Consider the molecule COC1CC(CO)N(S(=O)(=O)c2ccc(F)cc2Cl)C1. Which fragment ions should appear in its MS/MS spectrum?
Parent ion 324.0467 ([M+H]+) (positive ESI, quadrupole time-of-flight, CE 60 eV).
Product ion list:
68.0503/9 C4H6N+
74.0154/6 C6H2+
80.0505/6
82.0660/4 C5H8N+
93.0141/6 C6H2F+
94.0217/3 C6H3F+
98.0605/13 C5H8NO+
100.0762/7 C5H10NO+
108.9846/40
111.0246/2
116.9908/28
128.9910/100 C6H3ClF+
144.9859/15
148.9631/3
156.9972/15
176.9582/2 C6H3ClFOS+
